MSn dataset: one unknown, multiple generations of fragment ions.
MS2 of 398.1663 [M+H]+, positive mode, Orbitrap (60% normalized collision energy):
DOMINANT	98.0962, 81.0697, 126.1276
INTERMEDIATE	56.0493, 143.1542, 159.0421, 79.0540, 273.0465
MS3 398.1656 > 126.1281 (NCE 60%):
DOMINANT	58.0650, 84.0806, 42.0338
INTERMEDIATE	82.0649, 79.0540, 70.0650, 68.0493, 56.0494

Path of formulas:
C17H22F6N3O+ -(C9H6F6N2O)-> C8H16N+
Q: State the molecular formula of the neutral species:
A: C17H21F6N3O
Q: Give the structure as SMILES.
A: CN(C)C1CCCCC1NC(=O)Nc1cc(C(F)(F)F)cc(C(F)(F)F)c1
